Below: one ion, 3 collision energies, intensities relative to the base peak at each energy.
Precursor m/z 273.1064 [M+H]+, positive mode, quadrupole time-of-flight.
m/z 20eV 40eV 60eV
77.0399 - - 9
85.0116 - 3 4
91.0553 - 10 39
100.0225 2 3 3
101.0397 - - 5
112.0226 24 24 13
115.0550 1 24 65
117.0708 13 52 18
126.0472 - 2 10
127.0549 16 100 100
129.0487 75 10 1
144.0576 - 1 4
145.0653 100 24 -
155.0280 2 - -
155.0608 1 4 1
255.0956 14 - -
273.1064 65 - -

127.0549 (C10H7+) becomes the base peak at high energy, while 145.0653 (C10H9O+) holds that role at low energy.
Q: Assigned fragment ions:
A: 255.0956 C15H15N2S+, 145.0653 C10H9O+, 129.0487 C5H9N2S+, 127.0549 C10H7+, 126.0472 C10H6+, 117.0708 C9H9+, 115.0550 C9H7+, 112.0226 C5H6NS+
Q: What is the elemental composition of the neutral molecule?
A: C15H16N2OS
Q: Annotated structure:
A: O=C(NCCc1cscn1)C1CC1c1ccccc1
